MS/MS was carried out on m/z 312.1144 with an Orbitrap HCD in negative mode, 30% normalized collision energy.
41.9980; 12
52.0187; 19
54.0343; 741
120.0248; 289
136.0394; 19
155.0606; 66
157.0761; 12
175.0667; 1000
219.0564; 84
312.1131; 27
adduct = [M-H]-
formula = C17H16FN3O2
precursor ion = C17H15FN3O2-
fragments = 175.0667 C10H8FN2-, 155.0606 C10H7N2-, 54.0343 C3H4N-
groups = amide, benzene ring, furan, pyrazole, aryl fluoride
smiles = Cn1nc(-c2ccc(F)cc2)cc1C(=O)NCCc1ccoc1
